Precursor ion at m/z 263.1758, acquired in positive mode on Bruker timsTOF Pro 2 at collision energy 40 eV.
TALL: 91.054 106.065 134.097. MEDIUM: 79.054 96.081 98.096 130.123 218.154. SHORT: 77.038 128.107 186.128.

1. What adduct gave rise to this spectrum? [M+H]+
2. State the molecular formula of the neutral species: C15H22N2O2
3. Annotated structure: COCC1CCCN(C(=O)C(N)c2ccccc2)C1
